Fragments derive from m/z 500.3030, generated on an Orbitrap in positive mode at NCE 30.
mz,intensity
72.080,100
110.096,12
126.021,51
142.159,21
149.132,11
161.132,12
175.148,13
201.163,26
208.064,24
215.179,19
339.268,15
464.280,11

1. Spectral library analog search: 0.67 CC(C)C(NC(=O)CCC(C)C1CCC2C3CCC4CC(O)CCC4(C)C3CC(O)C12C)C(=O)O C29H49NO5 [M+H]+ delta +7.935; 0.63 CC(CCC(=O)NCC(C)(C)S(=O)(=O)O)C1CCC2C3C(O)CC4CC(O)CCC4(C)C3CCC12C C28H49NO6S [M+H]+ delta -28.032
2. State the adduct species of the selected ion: [M+H]+
3. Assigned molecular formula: C26H45NO6S
4. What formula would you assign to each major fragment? 339.268 C24H35O+, 215.179 C16H23+, 208.064 C7H14NO4S+, 201.163 C15H21+, 175.148 C13H19+, 142.159 C9H20N+, 126.021 C2H8NO3S+, 72.080 C4H10N+
5. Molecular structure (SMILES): C1CC2C(C(O)CC3CC(O)CCC32C)C2CCC(C(C)CCC(=O)NCCS(=O)(=O)O)C12C
6. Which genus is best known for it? Homo
